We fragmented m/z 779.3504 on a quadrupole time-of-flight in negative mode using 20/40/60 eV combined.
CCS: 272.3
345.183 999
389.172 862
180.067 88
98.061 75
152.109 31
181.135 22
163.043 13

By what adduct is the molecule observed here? [2M-H]-
Elemental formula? C20H26N2O6
Elucidated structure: COc1ccc(C(=O)N2CCC(NC(=O)C3(C(=O)O)CCC3)CC2)c(OC)c1
